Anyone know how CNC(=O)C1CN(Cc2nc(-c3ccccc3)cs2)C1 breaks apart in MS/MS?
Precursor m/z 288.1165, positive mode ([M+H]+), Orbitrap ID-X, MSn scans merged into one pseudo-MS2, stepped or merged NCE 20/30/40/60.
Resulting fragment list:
- Abundant (above 30% of base peak): 127.0865 [C6H11N2O+],134.0184,174.0373 [C10H8NS+],288.1166 [C15H18N3OS+]
- Less abundant (5-30%): 42.0338 [C2H4N+],44.0494 [C2H6N+],58.0286 [C2H4NO+],68.0493 [C4H6N+],89.0385,203.0637 [C11H11N2S+]
